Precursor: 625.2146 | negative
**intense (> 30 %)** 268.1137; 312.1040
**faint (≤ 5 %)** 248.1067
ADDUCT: [2M-H]-
FORMULA: C18H16FNO3
RDBE: 11
SMILES: C(=O)(c1cc(F)cc(C(=O)O)c1)N1CCc2ccc(C)cc2C1
INSTRUMENT: Bruker timsTOF Pro 2
COLLISION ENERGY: 40 eV
CCS: 239.5
